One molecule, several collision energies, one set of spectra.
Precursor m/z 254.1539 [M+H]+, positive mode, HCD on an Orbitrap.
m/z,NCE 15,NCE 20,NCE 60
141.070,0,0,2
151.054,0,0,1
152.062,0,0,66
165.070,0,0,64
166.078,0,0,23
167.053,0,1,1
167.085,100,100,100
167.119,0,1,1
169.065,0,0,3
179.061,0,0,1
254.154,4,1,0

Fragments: 167.085 C13H11+; 166.078 C13H10+; 165.070 C13H9+
Formula: C17H19NO
Name: (2s,3r)-1-(diphenylmethyl)-2-methylazetidin-3-ol
Smiles: CC1C(O)CN1C(c1ccccc1)c1ccccc1
